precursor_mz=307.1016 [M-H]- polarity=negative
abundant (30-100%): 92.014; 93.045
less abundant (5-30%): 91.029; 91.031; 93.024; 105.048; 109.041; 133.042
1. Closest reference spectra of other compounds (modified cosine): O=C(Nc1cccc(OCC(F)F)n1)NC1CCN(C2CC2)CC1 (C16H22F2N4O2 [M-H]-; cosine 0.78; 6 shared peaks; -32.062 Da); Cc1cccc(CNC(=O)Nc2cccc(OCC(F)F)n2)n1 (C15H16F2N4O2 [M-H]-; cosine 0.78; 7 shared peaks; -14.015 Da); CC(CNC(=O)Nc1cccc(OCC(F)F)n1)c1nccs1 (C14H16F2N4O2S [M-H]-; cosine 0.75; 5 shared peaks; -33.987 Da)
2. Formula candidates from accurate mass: C14H14F2N4O2 (+1.3 ppm), C12H19F2N2O3P (-4.1 ppm), C8H16F4N4O4 (-6.1 ppm), C7H19F2N4O5P (+9.0 ppm); 47 CHNOPSFCl formulas within 10 ppm
3. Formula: C14H14F2N4O2
4. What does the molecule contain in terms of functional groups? urea; pyridine
5. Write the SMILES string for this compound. N(Cc1ccncc1)C(=O)Nc1cccc(OCC(F)F)n1
6. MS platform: Bruker timsTOF Pro 2
7. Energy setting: 60 eV
8. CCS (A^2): 173.1
